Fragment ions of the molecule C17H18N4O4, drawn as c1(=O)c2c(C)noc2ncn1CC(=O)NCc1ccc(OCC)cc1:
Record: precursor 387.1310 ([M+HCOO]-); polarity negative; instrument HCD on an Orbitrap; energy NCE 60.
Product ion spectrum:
Big peaks	149.0222 [C6H3N3O2-], 150.0300 [C6H4N3O2-], 65.9979, 121.0036 [C5HN2O2-], 181.0119, 123.0193
Mid-size peaks	82.0166, 44.9976
